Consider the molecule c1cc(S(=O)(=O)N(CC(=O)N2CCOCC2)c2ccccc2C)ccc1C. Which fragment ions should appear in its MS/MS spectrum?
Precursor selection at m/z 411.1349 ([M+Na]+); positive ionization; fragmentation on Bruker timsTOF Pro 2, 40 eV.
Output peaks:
[109.0494, 0.04]
[137.0453, 1.00] [C5H8NNaO2+]
[142.0631, 0.28] [C8H9NNa+]
[226.1104, 0.03]
[256.1197, 0.21]
Ion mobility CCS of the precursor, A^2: 194.3
